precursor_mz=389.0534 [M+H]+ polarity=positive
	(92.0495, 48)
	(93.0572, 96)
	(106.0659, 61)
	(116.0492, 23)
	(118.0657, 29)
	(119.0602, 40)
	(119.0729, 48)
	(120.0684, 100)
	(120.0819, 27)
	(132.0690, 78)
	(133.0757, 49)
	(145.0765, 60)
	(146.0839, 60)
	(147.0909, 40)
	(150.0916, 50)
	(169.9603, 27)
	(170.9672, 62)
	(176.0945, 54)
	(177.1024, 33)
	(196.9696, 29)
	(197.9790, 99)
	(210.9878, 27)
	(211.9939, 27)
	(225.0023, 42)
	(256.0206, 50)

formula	C15H21BrN2O3S
fragments	256.0206 C10H13BrN2O+; 197.9790 C7H7BrN2+; 176.0945 C10H12N2O+; 146.0839 C9H10N2+; 145.0765 C9H9N2+
smiles	C=CCCCS(=O)(=O)Nc1cc(N2CCOCC2)ccc1Br
instrument	Bruker timsTOF Pro 2
collision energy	60 eV
ccs	185.2
